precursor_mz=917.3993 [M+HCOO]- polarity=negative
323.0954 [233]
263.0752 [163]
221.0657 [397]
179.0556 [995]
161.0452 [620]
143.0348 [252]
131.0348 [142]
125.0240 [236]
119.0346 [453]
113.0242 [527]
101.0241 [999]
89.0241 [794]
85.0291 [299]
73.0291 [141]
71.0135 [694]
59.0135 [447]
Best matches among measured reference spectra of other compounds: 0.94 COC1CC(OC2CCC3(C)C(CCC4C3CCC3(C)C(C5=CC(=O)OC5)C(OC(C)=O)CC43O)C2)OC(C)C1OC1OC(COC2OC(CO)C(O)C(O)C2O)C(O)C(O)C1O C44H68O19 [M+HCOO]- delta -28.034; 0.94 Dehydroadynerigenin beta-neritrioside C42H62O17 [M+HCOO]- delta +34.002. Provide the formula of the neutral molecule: C42H64O19. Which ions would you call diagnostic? 113.0242 = hexuronic-acid or hexose ring fragment; 59.0135 = acetate or sugar cross-ring ion. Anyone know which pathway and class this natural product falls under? Terpenoids; Steroids; Cardenolides. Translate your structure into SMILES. C12CCC3(C)C(C4=CC(=O)OC4)CCC3(O)C1CCC1CC(OC3OC(C)C(OC4OC(COC5OC(CO)C(O)C(O)C5O)C(O)C(O)C4O)C(OC)C3O)CCC12C=O. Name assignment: Thevetin A. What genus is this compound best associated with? Thevetia. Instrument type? Orbitrap ID-X. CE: stepped or merged NCE 20/30/60.
